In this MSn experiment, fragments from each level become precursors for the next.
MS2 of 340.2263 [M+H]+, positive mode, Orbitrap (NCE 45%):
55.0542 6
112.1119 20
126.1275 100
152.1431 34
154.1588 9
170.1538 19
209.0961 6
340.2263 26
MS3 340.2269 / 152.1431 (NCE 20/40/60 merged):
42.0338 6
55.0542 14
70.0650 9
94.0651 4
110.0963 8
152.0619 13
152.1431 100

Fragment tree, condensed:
C22H30NO2+, minus C12H12O2 gives C10H18N+
Formula: C22H29NO2
Smiles: c1cc(-c2ccccc2)ccc1OCC(O)CN1CC(C)CC(C)C1
